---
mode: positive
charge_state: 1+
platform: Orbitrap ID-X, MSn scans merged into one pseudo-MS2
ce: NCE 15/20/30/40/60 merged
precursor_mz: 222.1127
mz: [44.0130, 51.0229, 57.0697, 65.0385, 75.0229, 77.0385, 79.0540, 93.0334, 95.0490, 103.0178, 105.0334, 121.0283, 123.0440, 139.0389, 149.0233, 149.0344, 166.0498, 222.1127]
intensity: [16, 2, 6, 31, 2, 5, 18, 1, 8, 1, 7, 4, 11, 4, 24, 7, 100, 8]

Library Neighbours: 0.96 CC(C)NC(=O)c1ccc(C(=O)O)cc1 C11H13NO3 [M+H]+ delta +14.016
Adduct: [M+H]+
Candidate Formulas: C12H15NO3 (+1.0 ppm), C10H17F2NS (+2.0 ppm), C9H16FNO4 (-4.1 ppm), C7H16ClN5O (+4.9 ppm)
Formula: C12H15NO3
Fragments: 166.0498 C8H8NO3+, 149.0233 C8H5O3+, 123.0440 C7H7O2+, 79.0540 C6H7+, 44.0130 CH2NO+
Neutral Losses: C4H8 (butene) to 166.0498
Diagnostic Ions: 105.0334 = benzoyl, 77.0385 = phenyl, 57.0697 = butyl cation
Smiles: OC(=O)c1ccc(C(=O)NC(C)(C)C)cc1
